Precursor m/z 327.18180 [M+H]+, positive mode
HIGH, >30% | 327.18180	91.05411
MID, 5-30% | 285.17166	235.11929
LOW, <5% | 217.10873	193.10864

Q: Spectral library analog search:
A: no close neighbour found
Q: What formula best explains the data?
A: C18H22N4O2
Q: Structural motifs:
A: amide; benzene ring; piperazine; pyrimidine
Q: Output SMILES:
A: CC(=O)N1CCN(c2nc(C)cc(OCc3ccccc3)n2)CC1
Q: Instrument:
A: Orbitrap ID-X
Q: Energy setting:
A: NCE 20
